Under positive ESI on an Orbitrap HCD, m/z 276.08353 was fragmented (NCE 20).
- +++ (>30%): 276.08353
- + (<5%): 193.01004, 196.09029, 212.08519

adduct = [M+H]+
neutral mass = 275.0762
precursor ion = C10H18N3O2S2+
fragments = 196.09029 C9H14N3S+
formula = C10H17N3O2S2
groups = sulfone
smiles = CC(C)(C)c1nsc(N2CC(S(C)(=O)=O)C2)n1
